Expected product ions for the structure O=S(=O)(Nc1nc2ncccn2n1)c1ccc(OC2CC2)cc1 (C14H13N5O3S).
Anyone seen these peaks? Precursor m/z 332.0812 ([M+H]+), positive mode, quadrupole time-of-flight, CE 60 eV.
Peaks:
#m/z  интенсивность
77.0389  38
79.0293  5
79.0545  19
80.0371  18
91.0551  8
94.0412  3
95.0484  19
103.0552  19
105.0712  7
106.0400  4
107.0481  8
115.0555  4
134.0474  8
135.0547  100
169.0617  3
169.0678  2
170.0589  2
209.0708  8
